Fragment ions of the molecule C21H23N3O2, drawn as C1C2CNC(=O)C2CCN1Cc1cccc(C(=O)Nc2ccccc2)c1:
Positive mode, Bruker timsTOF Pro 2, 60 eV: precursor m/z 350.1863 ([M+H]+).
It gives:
- mid-size peaks, 5-30%: 195.069 89.039 167.075 210.092 208.077 192.081 180.081 209.083 152.062
- big peaks, 30-100%: 90.047 118.042 165.071
